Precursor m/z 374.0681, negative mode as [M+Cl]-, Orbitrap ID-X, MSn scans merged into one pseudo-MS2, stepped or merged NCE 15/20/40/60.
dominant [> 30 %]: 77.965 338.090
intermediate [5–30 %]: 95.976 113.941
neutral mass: 339.0988
formula: C12H21NO8S
neutral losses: ClH (hydrogen chloride) to 338.090
smiles: O1C2C(COC3(COS(N)(=O)=O)OC(C)(C)OC23)OC1(C)C
name: topiramate
